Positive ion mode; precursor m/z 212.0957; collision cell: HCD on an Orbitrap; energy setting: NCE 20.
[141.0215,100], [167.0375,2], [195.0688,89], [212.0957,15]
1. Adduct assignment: [M+H]+
2. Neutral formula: C10H14ClN3
3. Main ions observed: 195.0688 C10H12ClN2+; 141.0215 C6H6ClN2+
4. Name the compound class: Organic nitrogen compounds > Organonitrogen compounds > Amines
5. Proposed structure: NC1CCN(c2cccc(Cl)n2)CC1
